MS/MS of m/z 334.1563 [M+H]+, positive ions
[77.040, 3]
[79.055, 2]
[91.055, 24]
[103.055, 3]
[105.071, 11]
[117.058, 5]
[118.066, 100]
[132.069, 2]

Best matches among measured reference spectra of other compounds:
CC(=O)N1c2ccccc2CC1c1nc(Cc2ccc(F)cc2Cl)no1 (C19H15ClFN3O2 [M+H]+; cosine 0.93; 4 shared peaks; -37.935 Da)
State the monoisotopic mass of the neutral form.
333.1477
Formula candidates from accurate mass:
C17H20FN3O3 (+0.5 ppm), C19H24ClNO2 (-1.6 ppm), C14H24ClF4NO (+2.3 ppm), C20H19N3O2 (+3.9 ppm), C15H19F4N3O (+7.8 ppm); 47 CHNOPSFCl formulas within 10 ppm
Give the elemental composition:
C20H19N3O2
What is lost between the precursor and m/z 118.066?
C12H12N2O2
Detected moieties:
amide; benzene ring
Output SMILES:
CC(=O)N1c2ccccc2CC1c1nc(Cc2ccccc2C)no1
Instrument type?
Bruker timsTOF Pro 2
Collision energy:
60 eV
CCS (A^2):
176.2
